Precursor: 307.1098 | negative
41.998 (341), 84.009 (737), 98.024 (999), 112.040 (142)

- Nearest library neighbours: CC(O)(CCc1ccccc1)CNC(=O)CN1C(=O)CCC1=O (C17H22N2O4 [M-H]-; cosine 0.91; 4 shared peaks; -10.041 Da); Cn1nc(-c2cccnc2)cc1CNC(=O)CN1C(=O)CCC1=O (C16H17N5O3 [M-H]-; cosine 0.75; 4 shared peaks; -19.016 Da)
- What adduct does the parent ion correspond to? [M-H]-
- Elemental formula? C15H17FN2O4
- Formula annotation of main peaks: 98.024 C4H4NO2-, 84.009 C3H2NO2-, 41.998 CNO-
- Are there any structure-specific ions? 41.998 = cyanate
- Structure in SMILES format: COC(CNC(=O)CN1C(=O)CCC1=O)c1cccc(F)c1
- Which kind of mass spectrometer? Orbitrap ID-X
- Which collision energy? 60% (normalized)
